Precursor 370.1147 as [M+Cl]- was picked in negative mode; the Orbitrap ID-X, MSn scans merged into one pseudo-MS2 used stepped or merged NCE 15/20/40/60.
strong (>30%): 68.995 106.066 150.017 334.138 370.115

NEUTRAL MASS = 335.1457
CANDIDATE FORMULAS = C18H23FNO2P (+0.8 ppm), C14H20F3N3O3 (-1.1 ppm), C14H23ClF5N (+4.1 ppm), C9H23F2N5O4S (+4.2 ppm); 21 CHNOPSFCl formulas within 5 ppm
FORMULA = C14H20F3N3O3
FRAGMENTS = 334.138 C14H19F3N3O3-; 150.017 C5H3F3NO-; 106.066 C7H8N-; 68.995 CF3-
NEUTRAL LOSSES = ClH (hydrogen chloride) to 334.138
SMILES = Cc1noc(C(F)(F)F)c1C(=O)NCC(C)(C)N1CCOCC1
NAME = 3-methyl-N-[2-methyl-2-(morpholin-4-yl)propyl]-5-(trifluoromethyl)-1,2-oxazole-4-carboxamide
